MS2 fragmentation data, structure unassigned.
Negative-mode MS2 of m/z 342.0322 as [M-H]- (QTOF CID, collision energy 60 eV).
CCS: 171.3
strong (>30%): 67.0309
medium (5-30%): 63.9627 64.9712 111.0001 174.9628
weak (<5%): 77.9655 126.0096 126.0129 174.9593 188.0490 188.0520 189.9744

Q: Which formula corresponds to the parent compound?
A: C13H14ClN3O4S
Q: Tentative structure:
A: O=C(O)c1cc(Cl)cc(S(=O)(=O)NCCCn2cccn2)c1
